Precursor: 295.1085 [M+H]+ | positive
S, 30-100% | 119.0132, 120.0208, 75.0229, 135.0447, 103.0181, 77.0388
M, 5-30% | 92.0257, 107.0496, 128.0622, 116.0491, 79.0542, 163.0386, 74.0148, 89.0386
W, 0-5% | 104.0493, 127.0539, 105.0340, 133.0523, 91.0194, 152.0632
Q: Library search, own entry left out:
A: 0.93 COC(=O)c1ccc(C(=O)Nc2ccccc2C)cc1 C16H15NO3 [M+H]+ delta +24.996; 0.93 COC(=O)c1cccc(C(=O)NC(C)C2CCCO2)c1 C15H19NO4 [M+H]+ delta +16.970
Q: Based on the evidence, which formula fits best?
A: C17H14N2O3
Q: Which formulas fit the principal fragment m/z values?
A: 135.0447 C8H7O2+, 120.0208 C7H4O2+, 119.0132 C7H3O2+, 107.0496 C7H7O+, 103.0181 C7H3O+, 92.0257 C6H4O+, 77.0388 C6H5+, 75.0229 C6H3+
Q: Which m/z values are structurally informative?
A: 77.0388 = phenyl
Q: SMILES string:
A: COC(=O)c1cccc(C(=O)Nc2cccc3[nH]ccc23)c1
Q: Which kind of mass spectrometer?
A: Bruker timsTOF Pro 2
Q: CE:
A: 60 eV
Q: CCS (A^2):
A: 171.4
